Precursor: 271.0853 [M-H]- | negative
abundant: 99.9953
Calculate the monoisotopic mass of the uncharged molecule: 272.0928. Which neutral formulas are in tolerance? C12H17ClN2O3 (-0.7 ppm), C7H14F2N4O5 (-2.4 ppm), C8H15F3N4OS (+2.6 ppm); 14 CHNOPSFCl formulas within 5 ppm. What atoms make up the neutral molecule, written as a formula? C12H17ClN2O3. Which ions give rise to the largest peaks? 99.9953 C4H3ClN-. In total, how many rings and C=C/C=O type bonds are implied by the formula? 5. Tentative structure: CCn1cc(Cl)cc1C(=O)NC(C(=O)O)C(C)C. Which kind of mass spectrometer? Orbitrap ID-X. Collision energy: NCE 60%.
